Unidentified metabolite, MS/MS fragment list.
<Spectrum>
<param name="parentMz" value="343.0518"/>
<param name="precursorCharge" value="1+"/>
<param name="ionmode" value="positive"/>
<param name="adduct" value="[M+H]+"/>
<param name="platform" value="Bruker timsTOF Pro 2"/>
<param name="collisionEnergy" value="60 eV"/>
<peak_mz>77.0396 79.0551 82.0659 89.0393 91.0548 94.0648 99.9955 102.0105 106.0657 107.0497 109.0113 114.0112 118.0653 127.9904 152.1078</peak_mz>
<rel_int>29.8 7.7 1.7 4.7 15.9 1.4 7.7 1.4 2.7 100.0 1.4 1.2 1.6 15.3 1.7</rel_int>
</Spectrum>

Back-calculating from [M+H]+, 343.0518 - 1.0073 yields a neutral mass of 342.0445 Da.
Of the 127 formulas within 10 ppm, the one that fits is C14H15ClN2O4S (+1.2 ppm, RDBE 8).
Fragments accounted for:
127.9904 C5H3ClNO+, loss of C9H13NO3S
99.9955 C4H3ClN+, loss of C10H13NO4S
91.0548 C7H7+, loss of C7H9ClN2O4S; benzyl/tropylium
89.0393 C7H5+, loss of C7H11ClN2O4S
79.0551 C6H7+, loss of C8H9ClN2O4S
77.0396 C6H5+, loss of C8H11ClN2O4S; phenyl
Compound: O=C(NCc1ccc(S(=O)(=O)CCO)cc1)c1cc(Cl)c[nH]1; Formula: C14H15ClN2O4S
